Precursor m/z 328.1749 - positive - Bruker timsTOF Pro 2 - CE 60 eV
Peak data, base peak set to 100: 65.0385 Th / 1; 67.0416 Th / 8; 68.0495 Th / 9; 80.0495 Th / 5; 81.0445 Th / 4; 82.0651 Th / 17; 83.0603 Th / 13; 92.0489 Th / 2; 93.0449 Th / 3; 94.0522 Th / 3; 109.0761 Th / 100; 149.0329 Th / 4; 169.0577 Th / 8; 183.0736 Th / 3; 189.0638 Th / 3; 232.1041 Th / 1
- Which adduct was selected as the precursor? [M+H]+
- Neutral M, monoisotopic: 327.1671
- Identify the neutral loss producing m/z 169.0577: C7H14FN3
- What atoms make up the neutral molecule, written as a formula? C15H20F3N5
- How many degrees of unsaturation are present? 7
- Resolved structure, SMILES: Cn1cc(CCN2CCCC(c3cc(C(F)(F)F)[nH]n3)C2)cn1
